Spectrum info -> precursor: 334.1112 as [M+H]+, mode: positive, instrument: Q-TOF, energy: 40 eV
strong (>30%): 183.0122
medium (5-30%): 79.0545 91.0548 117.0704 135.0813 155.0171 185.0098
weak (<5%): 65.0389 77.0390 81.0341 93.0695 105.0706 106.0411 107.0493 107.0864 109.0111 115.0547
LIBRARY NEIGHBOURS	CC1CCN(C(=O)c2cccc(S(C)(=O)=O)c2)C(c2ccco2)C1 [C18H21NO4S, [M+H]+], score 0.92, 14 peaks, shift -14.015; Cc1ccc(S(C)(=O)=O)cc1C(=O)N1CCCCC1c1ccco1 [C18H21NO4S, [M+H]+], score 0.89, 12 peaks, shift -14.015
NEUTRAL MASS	333.1035
FORMULA	C17H19NO4S
FRAGMENTS	183.0122 C8H7O3S+; 155.0171 C7H7O2S+; 135.0813 C9H11O+; 117.0704 C9H9+; 107.0864 C8H11+; 91.0548 C7H7+; 81.0341 C5H5O+; 79.0545 C6H7+
DIAGNOSTIC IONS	77.0390 = phenyl
RDBE	9
SMILES	CS(=O)(=O)c1cccc(C(=O)N2CCCCC2c2ccco2)c1
